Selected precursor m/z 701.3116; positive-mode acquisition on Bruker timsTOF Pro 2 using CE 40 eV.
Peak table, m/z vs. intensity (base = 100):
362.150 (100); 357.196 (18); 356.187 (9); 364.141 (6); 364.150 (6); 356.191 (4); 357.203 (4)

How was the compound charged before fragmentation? [2M+Na]+. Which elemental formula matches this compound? C16H25N3O3S.
